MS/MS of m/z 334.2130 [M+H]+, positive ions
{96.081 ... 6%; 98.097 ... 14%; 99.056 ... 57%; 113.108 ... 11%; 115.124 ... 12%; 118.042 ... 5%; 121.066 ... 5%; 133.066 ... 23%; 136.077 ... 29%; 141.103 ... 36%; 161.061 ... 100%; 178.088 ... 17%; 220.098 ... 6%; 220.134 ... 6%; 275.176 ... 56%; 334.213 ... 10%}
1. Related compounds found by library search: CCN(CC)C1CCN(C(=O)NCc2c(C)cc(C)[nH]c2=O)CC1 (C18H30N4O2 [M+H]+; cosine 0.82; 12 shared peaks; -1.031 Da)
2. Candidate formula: C18H27N3O3
3. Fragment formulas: 275.176 C16H23N2O2+; 161.061 C10H9O2+; 141.103 C7H13N2O+; 136.077 C8H10NO+; 99.056 C4H7N2O+
4. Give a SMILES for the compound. COc1ccc(C(CC(=O)N2CCC(N)CC2C)NC(C)=O)cc1
5. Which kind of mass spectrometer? Bruker timsTOF Pro 2
6. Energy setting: stepped 20/40/60 eV
7. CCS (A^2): 184.3
